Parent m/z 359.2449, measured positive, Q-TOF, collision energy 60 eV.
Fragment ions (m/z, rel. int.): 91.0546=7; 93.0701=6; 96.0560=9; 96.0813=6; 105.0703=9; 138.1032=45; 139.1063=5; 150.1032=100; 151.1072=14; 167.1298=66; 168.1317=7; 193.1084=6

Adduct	[M+H]+
Neutral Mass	358.2369
Precursor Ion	C20H31N4O2+
Formula	C20H30N4O2
Groups	amide; alcohol
Smiles	O=C(CC12CC3CC(CC(O)(C3)C1)C2)NCc1nnc2n1CCCCC2
